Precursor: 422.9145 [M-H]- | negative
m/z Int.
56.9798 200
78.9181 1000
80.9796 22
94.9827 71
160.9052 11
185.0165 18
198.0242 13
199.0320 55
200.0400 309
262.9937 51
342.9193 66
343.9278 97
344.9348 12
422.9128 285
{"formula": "C12H13BrN2O4S3", "fragments": "343.9278 C11H9BrN2O2S2-", "groups": "aniline nitrogen; sulfonamide; benzene ring; thiophene; aryl bromide", "smiles": "CN(c1cccc(NS(=O)(=O)c2ccc(Br)s2)c1)S(C)(=O)=O", "instrument": "Orbitrap ID-X", "collision_energy": "NCE 20/30/45/60 merged"}
